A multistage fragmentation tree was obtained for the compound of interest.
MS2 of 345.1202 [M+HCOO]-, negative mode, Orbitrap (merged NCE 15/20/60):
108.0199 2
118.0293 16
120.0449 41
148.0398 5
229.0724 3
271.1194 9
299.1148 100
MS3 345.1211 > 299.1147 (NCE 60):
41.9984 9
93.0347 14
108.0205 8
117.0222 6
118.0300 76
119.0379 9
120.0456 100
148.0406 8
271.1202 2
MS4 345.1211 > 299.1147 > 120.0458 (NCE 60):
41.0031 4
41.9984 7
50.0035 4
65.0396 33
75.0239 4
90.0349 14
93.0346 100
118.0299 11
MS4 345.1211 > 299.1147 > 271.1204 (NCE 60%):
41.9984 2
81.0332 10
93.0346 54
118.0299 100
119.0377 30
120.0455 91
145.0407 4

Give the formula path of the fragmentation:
C16H17N4O5- -(CH2O2)-> C15H15N4O3- -(C8H9N3O2)-> C7H6NO-
C16H17N4O5- -(CH2O2)-> C15H15N4O3- -(CO)-> C14H15N4O2-
- Which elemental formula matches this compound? C15H16N4O3
- Compound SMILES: CC(C)n1cc(NC(=O)c2ccc3c(c2)NC(=O)CO3)cn1
